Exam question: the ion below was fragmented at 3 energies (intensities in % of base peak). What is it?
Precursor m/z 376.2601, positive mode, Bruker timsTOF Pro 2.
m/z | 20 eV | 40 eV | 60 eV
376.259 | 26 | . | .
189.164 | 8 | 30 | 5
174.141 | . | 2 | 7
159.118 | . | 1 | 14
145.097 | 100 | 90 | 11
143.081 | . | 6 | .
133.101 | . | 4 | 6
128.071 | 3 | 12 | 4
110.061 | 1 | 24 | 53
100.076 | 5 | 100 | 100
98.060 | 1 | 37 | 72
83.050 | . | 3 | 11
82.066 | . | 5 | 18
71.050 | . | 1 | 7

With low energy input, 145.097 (C6H13N2O2+) is the prominent product ion; with high energy input, 100.076 (C5H10NO+) is.
Question: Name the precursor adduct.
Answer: [M+H]+
Question: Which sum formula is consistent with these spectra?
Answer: C21H33N3O3
Question: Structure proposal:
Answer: Cc1cc(C(C)(C)C)cc(C)c1CCNC(=O)N1CCC(O)(C(N)=O)CC1
